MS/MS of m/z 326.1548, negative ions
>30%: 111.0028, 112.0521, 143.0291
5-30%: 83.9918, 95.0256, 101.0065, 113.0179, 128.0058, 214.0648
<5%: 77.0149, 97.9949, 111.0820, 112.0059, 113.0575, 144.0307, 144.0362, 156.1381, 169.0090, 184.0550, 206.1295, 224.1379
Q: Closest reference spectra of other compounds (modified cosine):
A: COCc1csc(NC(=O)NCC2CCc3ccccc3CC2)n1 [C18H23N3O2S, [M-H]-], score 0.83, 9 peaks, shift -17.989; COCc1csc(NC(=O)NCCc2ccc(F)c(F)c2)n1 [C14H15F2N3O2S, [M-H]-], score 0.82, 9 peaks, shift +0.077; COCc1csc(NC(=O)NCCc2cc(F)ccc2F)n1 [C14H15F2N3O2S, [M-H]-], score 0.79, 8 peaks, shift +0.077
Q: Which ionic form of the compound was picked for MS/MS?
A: [M-H]-
Q: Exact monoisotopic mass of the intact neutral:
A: 327.1617
Q: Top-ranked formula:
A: C15H25N3O3S
Q: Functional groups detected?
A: alcohol; methoxy; urea; thiazole
Q: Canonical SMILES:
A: COCc1csc(NC(=O)N(C)CC2(O)CCCCCC2)n1
Q: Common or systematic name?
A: 1-[(1-hydroxycycloheptyl)methyl]-3-[4-(methoxymethyl)-1,3-thiazol-2-yl]-1-methylurea
Q: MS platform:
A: Bruker timsTOF Pro 2
Q: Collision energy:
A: 40 eV
Q: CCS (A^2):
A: 184.3
